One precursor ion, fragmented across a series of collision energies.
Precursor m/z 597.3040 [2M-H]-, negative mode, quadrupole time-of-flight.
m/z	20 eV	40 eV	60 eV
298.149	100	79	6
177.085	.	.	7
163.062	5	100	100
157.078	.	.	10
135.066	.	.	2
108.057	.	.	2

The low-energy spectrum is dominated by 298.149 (C13H18F2N5O-), the high-energy spectrum by 163.062 (C7H7N4O-).
1. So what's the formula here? C13H19F2N5O
2. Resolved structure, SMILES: c1(CNC(=O)N2CCC(F)(F)C(C)C2)nc(C2CC2)n[nH]1
